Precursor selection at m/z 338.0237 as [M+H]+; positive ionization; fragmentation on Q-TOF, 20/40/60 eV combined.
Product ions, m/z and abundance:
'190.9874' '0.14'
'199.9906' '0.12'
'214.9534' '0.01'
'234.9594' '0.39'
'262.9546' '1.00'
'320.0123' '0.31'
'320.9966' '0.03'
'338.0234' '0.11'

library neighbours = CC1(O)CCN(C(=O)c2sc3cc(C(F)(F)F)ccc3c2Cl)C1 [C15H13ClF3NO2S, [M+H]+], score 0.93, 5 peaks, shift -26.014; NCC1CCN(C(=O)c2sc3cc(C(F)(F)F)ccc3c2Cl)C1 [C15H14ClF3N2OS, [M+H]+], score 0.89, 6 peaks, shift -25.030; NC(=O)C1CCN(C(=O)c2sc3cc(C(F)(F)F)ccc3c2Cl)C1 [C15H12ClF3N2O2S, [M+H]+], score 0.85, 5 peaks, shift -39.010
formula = C13H11ClF3NO2S
rdbe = 7
name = 3-chloro-N-(3-hydroxypropyl)-6-(trifluoromethyl)-1-benzothiophene-2-carboxamide
smiles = C(F)(F)(F)c1ccc2c(Cl)c(C(=O)NCCCO)sc2c1
